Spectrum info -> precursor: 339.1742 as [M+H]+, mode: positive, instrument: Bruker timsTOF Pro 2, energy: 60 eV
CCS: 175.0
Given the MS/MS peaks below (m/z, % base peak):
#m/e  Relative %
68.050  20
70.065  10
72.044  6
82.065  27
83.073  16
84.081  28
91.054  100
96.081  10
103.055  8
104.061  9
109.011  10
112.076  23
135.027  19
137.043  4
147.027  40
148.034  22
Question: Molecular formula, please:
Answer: C17H26N2O3S
Question: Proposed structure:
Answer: CC(=O)N1CCC(CN(C)S(=O)(=O)c2ccccc2C(C)C)C1
